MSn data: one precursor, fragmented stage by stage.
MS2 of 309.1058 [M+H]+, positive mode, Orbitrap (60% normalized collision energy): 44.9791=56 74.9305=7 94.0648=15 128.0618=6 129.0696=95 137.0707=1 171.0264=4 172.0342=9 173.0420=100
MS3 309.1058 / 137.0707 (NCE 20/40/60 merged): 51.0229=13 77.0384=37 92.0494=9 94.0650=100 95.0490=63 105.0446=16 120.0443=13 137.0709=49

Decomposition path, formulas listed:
C18H17N2OS+, minus C11H8S gives C7H9N2O+
Formula: C18H16N2OS
Smiles: O=C(NCc1ccccc1-c1ccsc1)Nc1ccccc1
